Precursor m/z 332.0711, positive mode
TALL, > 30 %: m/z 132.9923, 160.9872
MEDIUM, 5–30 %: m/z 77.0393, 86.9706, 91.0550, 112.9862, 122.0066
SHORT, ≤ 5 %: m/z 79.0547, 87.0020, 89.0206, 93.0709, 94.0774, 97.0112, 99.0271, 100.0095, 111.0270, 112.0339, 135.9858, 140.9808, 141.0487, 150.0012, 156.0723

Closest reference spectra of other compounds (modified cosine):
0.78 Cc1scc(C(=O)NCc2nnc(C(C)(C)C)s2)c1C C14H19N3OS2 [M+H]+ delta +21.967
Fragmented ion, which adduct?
[M+H]+
Anyone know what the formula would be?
C13H15F2N3OS2
Main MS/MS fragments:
160.9872 C6H3F2OS+; 132.9923 C5H3F2S+; 97.0112 C5H5S+
Mass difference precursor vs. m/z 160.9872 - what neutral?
C7H13N3S
Annotated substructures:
amide, thiophene
Report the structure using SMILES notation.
CC(C)(C)c1nnc(CNC(=O)c2ccsc2C(F)F)s1
Instrument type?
Bruker timsTOF Pro 2
Collision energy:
60 eV
